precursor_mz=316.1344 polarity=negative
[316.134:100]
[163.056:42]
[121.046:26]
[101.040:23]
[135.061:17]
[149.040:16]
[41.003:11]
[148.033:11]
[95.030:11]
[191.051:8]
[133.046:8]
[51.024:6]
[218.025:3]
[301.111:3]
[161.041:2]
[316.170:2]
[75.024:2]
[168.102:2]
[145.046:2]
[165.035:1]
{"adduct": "[M-H]-", "formula": "C18H20FNO3", "fragments": "163.056 C10H8FO-, 149.040 C9H6FO-, 148.033 C9H5FO-, 135.061 C9H8F-, 133.046 C9H6F-, 121.046 C8H6F-, 95.030 C6H4F-, 41.003 C2HO-", "rdbe": "9", "groups": "lactam; ketone; benzene ring; aryl fluoride", "smiles": "CC(=O)C1=C(O)C(=O)N(C2CCCCC2)C1c1ccc(F)cc1", "name": "4-acetyl-1-cyclohexyl-5-(4-fluorophenyl)-3-hydroxy-1,5-dihydro-2H-pyrrol-2-one", "instrument": "Orbitrap ID-X, MSn scans merged into one pseudo-MS2", "collision_energy": "NCE 20/40/45/60 merged"}
